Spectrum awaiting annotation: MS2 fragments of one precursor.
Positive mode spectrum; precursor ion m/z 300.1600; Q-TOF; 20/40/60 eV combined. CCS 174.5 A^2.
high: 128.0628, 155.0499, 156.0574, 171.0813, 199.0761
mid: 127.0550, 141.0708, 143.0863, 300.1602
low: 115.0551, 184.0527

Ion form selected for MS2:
[M+H]+
Molecular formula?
C18H21NO3
Suggested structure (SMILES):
COC(=O)C(NC1CCOCC1)c1ccc2ccccc2c1
